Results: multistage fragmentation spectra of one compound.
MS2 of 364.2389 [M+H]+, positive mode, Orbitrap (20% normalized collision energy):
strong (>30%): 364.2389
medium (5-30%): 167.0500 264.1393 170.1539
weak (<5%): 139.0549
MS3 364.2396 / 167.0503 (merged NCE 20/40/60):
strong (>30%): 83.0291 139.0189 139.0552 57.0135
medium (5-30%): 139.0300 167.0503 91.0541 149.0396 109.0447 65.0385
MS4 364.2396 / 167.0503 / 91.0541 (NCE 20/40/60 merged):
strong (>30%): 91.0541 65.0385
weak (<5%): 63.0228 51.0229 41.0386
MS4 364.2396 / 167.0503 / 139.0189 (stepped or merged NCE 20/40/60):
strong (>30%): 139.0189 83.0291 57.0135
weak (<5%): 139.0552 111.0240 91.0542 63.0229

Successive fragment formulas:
C20H31FN3O2+, minus C11H23N3 gives C9H8FO2+, minus C2HFO2 gives C7H7+
C20H31FN3O2+, minus C11H23N3 gives C9H8FO2+, minus C2H4 gives C7H4FO2+
FORMULA: C20H30FN3O2
SMILES: CCOc1c(F)cccc1C(=O)N1CCC(CN2CCN(C)CC2)CC1
